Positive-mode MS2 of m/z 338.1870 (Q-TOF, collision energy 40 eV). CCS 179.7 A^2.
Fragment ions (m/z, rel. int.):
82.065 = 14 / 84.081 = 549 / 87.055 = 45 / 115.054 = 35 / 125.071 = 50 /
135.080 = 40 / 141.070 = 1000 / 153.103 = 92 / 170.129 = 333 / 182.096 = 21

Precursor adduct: [M+H]+. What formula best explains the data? C20H23N3O2. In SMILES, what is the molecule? O=C(Cc1cccc2ccccc12)N1CCC(N2CCNC2=O)CC1. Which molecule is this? 1-{1-[2-(naphthalen-1-yl)acetyl]piperidin-4-yl}imidazolidin-2-one.
